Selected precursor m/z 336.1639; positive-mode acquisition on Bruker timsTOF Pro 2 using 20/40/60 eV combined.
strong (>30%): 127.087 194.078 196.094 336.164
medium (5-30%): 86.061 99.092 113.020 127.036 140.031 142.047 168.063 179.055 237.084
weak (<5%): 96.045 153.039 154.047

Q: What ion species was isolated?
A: [M+H]+
Q: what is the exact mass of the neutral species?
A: 335.1558
Q: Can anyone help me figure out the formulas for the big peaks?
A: 196.094 C11H12F2N+, 194.078 C11H10F2N+, 142.047 C7H6F2N+, 140.031 C7H4F2N+, 127.087 C6H11N2O+
Q: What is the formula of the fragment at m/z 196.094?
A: C11H12F2N+
Q: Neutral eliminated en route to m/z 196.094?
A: C5H8N4O
Q: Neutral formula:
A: C16H19F2N5O
Q: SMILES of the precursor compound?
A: CCn1cc(C(=O)NCC2CCN(c3ccc(F)c(F)c3)C2)nn1
